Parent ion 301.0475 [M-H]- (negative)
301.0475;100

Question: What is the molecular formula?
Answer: C15H14N2OS2
Question: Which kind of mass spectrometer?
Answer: Orbitrap ID-X
Question: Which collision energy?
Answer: NCE 20
